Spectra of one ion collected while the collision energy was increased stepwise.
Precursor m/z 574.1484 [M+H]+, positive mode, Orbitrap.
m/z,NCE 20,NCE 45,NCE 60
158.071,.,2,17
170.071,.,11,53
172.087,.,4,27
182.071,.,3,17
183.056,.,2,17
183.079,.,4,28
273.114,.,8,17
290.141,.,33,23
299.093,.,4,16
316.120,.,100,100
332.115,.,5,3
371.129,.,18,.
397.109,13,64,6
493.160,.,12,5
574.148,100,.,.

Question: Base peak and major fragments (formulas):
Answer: 493.160 C25H20F3N6O2+; 299.093 C18H11N4O+; 273.114 C17H13N4+; 182.071 C11H8N3+; 172.087 C10H10N3+; 170.071 C10H8N3+
Question: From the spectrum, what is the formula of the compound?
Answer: C25H22F3N7O4S
Question: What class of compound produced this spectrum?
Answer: Amines
Question: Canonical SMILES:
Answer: CN(c1ccc(NC(=O)Nc2ccc(OC(F)(F)F)cc2)cc1)c1ccnc(Nc2cccc(S(N)(=O)=O)c2)n1
